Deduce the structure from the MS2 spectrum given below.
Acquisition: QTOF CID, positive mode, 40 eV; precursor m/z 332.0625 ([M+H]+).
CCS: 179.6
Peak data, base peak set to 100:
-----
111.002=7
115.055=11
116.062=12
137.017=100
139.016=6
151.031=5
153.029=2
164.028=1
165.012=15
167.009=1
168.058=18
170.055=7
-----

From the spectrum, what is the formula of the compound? C16H14ClN3OS
Please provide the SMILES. O=C(Cc1cn2ccsc2n1)NC1(c2cccc(Cl)c2)CC1
